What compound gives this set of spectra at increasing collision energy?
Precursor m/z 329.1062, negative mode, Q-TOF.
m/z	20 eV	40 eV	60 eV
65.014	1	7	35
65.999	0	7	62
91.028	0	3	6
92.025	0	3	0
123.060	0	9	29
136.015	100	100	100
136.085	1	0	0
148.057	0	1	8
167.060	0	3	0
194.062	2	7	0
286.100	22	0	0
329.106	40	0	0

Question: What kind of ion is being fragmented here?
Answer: [M-H]-
Question: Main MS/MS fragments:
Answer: 286.100 C15H13FN3O2-; 136.015 C5H2N3O2-; 123.060 C8H8F-; 65.014 C3HN2-
Question: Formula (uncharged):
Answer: C16H15FN4O3
Question: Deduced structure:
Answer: Cc1cc(C(=O)NCCn2cc(C#N)c(=O)[nH]c2=O)cc(C)c1F
